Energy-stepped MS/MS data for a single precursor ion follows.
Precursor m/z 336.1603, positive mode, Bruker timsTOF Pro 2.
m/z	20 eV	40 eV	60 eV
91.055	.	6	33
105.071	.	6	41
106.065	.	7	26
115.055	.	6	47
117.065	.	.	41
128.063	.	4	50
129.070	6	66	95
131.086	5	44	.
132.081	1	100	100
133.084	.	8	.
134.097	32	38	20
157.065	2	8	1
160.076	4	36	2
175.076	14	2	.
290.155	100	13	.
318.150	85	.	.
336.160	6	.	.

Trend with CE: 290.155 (C20H20NO+) dominant early, 132.081 (C9H10N+) dominant late.
Question: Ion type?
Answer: [M+H]+
Question: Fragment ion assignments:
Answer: 318.150 C21H20NO2+, 290.155 C20H20NO+, 175.076 C11H11O2+, 160.076 C10H10NO+, 134.097 C9H12N+, 132.081 C9H10N+, 131.086 C10H11+, 129.070 C10H9+
Question: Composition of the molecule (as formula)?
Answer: C21H21NO3
Question: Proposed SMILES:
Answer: O=C(CC1(C(=O)O)Cc2ccccc2C1)Nc1ccc2c(c1)CCC2
